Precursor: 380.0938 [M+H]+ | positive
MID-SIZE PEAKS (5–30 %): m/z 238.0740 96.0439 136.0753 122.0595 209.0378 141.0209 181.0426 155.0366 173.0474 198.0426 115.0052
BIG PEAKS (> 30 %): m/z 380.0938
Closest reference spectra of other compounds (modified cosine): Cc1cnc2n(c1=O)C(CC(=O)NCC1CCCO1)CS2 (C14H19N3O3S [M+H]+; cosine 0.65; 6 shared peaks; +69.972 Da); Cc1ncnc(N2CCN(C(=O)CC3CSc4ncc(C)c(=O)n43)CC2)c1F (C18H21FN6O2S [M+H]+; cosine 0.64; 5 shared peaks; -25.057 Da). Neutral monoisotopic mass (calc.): 379.0870. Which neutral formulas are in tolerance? C9H17F3N5O6P (-0.9 ppm), C16H18ClN5O2S (-1.2 ppm), C14H12ClF2N9 (-1.9 ppm), C10H18F4N5O2PS (+2.7 ppm), C10H22NO12P (-3.8 ppm); 69 CHNOPSFCl formulas within 5 ppm. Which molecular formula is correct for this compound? C16H18ClN5O2S. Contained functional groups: amide; thioether; pyrazole; pyrimidine; aryl chloride. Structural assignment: Cc1cnc2n(c1=O)C(CC(=O)N1CC(Cn3cc(Cl)cn3)C1)CS2. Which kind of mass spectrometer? Orbitrap ID-X. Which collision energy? merged NCE 15/20/30/60.
